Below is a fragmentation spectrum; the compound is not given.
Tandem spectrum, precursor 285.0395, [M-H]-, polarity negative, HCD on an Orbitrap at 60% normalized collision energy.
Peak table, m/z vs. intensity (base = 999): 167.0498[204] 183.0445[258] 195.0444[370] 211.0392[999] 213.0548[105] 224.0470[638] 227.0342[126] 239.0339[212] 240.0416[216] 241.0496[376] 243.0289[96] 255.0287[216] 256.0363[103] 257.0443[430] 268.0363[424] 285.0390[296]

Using [M-H]-, the arithmetic 285.0395 + 1.0073 gives 286.0468 Da for M.
Even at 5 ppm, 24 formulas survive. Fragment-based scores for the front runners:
C7H11F5O6 -2.8 ppm, 88%
C15H10O6 -3.4 ppm, 100%
C7H12ClFN4O5 -4.4 ppm, 100%
Tied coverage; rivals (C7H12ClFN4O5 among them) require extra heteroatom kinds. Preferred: C15H10O6, -3.4 ppm, RDBE 11.
How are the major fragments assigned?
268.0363 C15H8O5-, loss of HO
257.0443 C14H9O5-, loss of carbon monoxide (CO)
241.0496 C14H9O4-, loss of CO2
224.0470 C14H8O3-, loss of CHO3
211.0392 C13H7O3-, loss of C2H2O3
195.0444 C13H7O2-, loss of C2H2O4
183.0445 C12H7O2-, loss of C3H2O4
Fragment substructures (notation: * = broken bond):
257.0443 *c1cc(O)c2c(c1)C(=O)c1cc(O)cc(O)c1C2=O
Which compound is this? Citreorosein, C15H10O6, SMILES O=C1c2cc(O)cc(O)c2C(=O)c2c(O)cc(CO)cc21.
Is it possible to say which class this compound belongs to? Anthracenes / Anthraquinones
